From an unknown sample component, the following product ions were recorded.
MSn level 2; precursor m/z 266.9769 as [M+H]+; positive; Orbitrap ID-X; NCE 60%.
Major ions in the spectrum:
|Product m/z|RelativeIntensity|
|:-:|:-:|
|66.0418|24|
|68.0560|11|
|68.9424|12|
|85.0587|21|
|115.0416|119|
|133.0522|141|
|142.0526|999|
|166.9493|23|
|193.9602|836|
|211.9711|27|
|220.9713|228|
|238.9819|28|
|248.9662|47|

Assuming [M+H]+, subtracting the adduct gives 266.9769 - 1.0073 = 265.9696 Da for the neutral.
Elemental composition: C10H7BrN2O2, +2.0 ppm, RDBE 8.
Fragment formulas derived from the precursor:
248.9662 C10H6BrN2O+, loss of water (H2O)
220.9713 C9H6BrN2+, loss of formic acid (or H2O + CO) (CH2O2)
142.0526 C9H6N2+, loss of CH2BrO2
Substructures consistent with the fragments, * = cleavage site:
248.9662 *C(=O)c1cccc(-n2cc(Br)cn2)c1
220.9713 *c1cccc(-n2cc(Br)cn2)c1
142.0526 *c1cccc(-n2cc(*)cn2)c1
Identified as O=C(O)c1cccc(-n2cc(Br)cn2)c1 (molecular formula C10H7BrN2O2).
